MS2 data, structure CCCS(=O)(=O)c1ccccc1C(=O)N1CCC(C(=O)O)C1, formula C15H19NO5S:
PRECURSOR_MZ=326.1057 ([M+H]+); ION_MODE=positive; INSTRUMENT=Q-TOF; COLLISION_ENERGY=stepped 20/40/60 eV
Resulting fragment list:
masses: [76.0310, 97.0113, 104.0263, 113.0067, 121.0293, 141.0013, 151.9929, 168.9962, 170.9929, 211.0430, 213.0395, 326.1058]
heights: [4, 5, 14, 4, 3, 3, 3, 100, 6, 77, 6, 10]
assignment: ["C6H4+", "C5H5S+", "C7H4O+", "C5H5OS+", null, "C6H5O2S+", "C7H4O2S+", "C7H5O3S+", null, "C10H11O3S+", null, "C15H20NO5S+"]
Ion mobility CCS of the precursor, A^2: 168.6
